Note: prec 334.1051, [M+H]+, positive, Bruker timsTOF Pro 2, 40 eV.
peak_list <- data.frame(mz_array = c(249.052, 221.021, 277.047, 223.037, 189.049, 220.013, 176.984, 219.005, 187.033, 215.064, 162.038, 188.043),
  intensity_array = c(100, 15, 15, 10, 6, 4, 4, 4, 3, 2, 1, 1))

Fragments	277.047 C13H13N2OS2+; 249.052 C12H13N2S2+; 221.021 C10H9N2S2+
Formula	C16H19N3OS2
Smiles	CC(Sc1ncnc2sc3c(c12)CCCC3)C(=O)NC1CC1
